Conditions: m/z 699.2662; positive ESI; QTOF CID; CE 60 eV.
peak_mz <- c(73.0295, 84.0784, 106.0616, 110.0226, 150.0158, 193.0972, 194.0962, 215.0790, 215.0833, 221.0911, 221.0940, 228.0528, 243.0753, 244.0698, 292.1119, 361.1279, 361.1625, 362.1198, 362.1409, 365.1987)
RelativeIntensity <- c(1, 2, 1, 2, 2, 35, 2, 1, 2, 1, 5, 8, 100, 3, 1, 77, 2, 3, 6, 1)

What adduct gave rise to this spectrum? [2M+Na]+. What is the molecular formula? C18H18N4O3. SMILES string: c1c(C)noc1C(=O)N1CCCCC1c1nc(-c2ccccc2)no1.
